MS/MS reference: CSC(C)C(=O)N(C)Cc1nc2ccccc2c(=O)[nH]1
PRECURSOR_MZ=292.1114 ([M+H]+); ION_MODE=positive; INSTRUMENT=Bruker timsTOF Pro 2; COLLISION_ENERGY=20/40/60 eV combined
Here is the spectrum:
m/z (Th)	Relative	label
190.0985	100	C10H12N3O+
147.0560	64	C8H7N2O+
75.0272	11	C3H7S+
292.1123	6	C14H18N3O2S+
130.0297	4	C8H4NO+
120.0448	2
CCS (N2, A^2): 166.2
